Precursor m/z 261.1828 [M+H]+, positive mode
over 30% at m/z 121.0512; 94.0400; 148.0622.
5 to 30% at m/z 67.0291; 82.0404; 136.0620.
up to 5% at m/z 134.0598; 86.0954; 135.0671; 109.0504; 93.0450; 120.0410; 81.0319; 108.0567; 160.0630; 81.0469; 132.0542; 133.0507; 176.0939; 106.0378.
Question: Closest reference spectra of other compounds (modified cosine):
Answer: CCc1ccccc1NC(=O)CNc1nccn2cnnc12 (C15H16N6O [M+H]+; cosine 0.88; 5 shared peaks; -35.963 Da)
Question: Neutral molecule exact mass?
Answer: 260.1749
Question: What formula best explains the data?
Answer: C13H20N6
Question: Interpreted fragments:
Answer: 148.0622 C6H6N5+, 136.0620 C5H6N5+, 121.0512 C5H5N4+
Question: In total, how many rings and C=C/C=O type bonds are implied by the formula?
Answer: 7
Question: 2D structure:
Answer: CCN1CCCN(c2nccn3cnnc23)C(C)C1
Question: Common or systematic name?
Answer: 4-ethyl-2-methyl-1-{[1,2,4]triazolo[4,3-a]pyrazin-8-yl}-1,4-diazepane
Question: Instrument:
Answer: Bruker timsTOF Pro 2
Question: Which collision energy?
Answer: 60 eV
Question: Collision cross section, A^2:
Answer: 155.0
